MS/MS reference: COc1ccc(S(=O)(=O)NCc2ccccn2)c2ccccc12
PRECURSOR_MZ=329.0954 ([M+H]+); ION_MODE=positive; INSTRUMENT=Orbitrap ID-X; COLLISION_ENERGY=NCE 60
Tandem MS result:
[65.0382,36]
[92.0490,97] "C6H6N+"
[107.0599,49] "C6H7N2+"
[110.0595,903]
[117.0694,32] "C9H9+"
[127.0538,27]
[128.0616,115] "C10H8+"
[129.0695,36] "C10H9+"
[142.0409,239]
[145.0643,453] "C10H9O+"
[155.0598,164]
[157.0643,261]
[171.0219,254] "C6H7N2O2S+"
[173.0593,1000]
[175.0751,958]
